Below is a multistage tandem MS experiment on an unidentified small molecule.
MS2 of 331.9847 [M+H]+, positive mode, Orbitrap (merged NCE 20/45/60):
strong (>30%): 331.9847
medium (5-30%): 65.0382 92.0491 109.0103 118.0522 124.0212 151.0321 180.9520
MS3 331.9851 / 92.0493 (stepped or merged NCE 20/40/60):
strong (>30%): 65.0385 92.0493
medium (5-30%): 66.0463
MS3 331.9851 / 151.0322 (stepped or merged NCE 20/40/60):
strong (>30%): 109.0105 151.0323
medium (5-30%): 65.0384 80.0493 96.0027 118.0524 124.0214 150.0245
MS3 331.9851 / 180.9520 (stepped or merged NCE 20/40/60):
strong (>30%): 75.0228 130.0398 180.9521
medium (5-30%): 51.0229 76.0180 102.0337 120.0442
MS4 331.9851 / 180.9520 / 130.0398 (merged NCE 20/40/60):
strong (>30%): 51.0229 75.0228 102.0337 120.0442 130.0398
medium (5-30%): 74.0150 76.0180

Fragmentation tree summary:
C14H11BrN3S+, minus C8H5BrN2S gives C6H6N+
Formula	C14H10BrN3S
Smiles	Brc1ccc(-c2nnc(Nc3ccccc3)s2)cc1
